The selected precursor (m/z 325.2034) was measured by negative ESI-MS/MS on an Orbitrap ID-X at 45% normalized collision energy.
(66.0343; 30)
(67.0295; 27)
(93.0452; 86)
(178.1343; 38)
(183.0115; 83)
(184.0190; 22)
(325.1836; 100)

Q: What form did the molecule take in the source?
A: [M-H]-
Q: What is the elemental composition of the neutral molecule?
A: C19H26N4O
Q: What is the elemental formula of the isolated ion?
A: C19H25N4O-
Q: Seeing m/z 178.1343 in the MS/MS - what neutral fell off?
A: C9H9NO
Q: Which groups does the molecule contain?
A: amide; tertiary amine; benzene ring; piperidine; pyrazole
Q: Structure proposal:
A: Cc1cccc(C)c1NC(=O)c1cnn(CCN2CCCCC2)c1
